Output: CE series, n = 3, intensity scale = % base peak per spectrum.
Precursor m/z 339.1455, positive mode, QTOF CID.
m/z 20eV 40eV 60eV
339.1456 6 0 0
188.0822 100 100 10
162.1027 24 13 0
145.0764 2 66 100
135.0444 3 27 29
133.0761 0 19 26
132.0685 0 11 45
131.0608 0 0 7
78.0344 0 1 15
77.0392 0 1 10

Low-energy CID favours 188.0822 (C10H10N3O+), whereas high-energy CID favours 145.0764 (C9H9N2+).
Which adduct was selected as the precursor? [M+H]+
Elemental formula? C18H18N4O3
In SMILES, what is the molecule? O=C(NCCc1cn2ccccc2n1)NCc1ccc2c(c1)OCO2
